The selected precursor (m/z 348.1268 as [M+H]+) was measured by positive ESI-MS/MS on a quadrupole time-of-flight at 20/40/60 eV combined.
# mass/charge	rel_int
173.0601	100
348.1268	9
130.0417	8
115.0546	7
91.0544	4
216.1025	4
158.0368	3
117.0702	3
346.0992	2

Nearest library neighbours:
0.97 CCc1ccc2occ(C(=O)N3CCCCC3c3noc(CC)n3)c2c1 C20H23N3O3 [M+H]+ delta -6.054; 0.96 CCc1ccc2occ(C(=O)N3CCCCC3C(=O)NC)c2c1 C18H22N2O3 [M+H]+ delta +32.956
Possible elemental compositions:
C18H21NO4S (+1.1 ppm), C15H22FNO5S (-2.2 ppm), C19H14FN5O (+3.7 ppm), C10H20ClF2N5O4 (+6.7 ppm); 70 CHNOPSFCl formulas within 10 ppm
MolecularFormula:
C18H21NO4S
Determine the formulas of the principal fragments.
216.1025 C13H14NO2+; 173.0601 C11H9O2+; 130.0417 C9H6O+; 115.0546 C9H7+; 91.0544 C7H7+
Hallmark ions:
91.0544 = benzyl/tropylium
Any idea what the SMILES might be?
c1(C(=O)N2CCS(=O)(=O)CC2C2CC2)coc2ccc(CC)cc12
